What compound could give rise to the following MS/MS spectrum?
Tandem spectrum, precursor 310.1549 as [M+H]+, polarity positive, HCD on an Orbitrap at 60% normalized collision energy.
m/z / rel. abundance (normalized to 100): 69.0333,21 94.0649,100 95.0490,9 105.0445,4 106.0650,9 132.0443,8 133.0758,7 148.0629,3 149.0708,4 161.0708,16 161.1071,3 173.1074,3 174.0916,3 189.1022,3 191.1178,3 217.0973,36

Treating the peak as [M+H]+ leaves a neutral of 310.1549 - 1.0073 = 309.1476 Da.
Got 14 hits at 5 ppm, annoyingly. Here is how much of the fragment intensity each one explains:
C18H19N3O2 -0.3 ppm, 100%
C9H21FN7O2P -0.7 ppm, 83%
C8H17F2N9O2 +1.0 ppm, 90%
C15H20FN3O3 -4.0 ppm, 100%
C11H16FN9O +4.7 ppm, 85%
Candidate C18H19N3O2 preferred (-0.3 ppm, RDBE 11); candidates such as C15H20FN3O3 achieve the same coverage only with more heteroatom kinds.
Main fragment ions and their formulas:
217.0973 C12H13N2O2+, loss of C6H7N
161.0708 C9H9N2O+, loss of C9H11NO
133.0758 C8H9N2+, loss of C10H11NO2
132.0443 C8H6NO+, loss of C10H14N2O
106.0650 C7H8N+, loss of C11H12N2O2
94.0649 C6H8N+, loss of C12H12N2O2
69.0333 C4H5O+, loss of C14H15N3O
Candidate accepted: Cc1ccc(NC(=O)Nc2ccccc2)cc1N1CCCC1=O, C18H19N3O2.
